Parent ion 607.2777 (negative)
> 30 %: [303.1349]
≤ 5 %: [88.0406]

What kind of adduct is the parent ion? [2M-H]-
Candidate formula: C16H20N2O4
Peak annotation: 303.1349 C16H19N2O4-
In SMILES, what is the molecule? Cc1ccc(N2CCC(C(=O)N(C)CC(=O)O)C2=O)cc1C
Instrument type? Bruker timsTOF Pro 2
Energy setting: 20 eV
CCS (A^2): 242.6
